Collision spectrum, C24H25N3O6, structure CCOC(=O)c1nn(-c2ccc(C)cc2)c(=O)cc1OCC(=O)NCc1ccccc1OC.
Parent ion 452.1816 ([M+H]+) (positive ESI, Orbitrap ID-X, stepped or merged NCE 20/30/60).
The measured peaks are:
Weak (up to 5%) at m/z 65.038 [C5H5+], 137.059, 219.076 [C11H11N2O3+].
Medium (5 to 30%) at m/z 93.070 [C7H9+], 109.064 [C7H9O+], 119.060, 201.066 [C11H9N2O2+], 247.071 [C12H11N2O4+], 275.103 [C14H15N2O4+], 452.182 [C24H26N3O6+].
Strong (over 30%) at m/z 91.054 [C7H7+], 121.064 [C8H9O+].
